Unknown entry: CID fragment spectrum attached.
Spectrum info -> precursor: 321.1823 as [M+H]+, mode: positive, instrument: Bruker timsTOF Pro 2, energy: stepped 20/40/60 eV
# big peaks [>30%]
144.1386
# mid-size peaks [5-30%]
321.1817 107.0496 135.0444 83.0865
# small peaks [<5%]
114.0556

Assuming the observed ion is [M+H]+, M is 321.1823 - 1.0073 = 320.1750 Da.
Exam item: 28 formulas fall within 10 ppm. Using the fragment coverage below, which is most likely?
C10H24N8O2S +2.3 ppm, 89%
C17H24N2O4 +4.4 ppm, 96%
C12H22F2N6O2 -6.9 ppm, 89%
With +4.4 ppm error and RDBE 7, C17H24N2O4 fits the fragments better than the alternatives.
Candidate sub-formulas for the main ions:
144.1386 C8H18NO+, loss of C9H7NO3
135.0444 C8H7O2+, loss of C9H18N2O2
114.0556 C5H8NO2+, loss of C12H17NO2
107.0496 C7H7O+, loss of C10H18N2O3
83.0865 C6H11+, loss of C11H14N2O4
The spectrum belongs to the C17H24N2O4 compound CC(C)CC1COCCN1C(=O)NCc1ccc(C(=O)O)cc1.
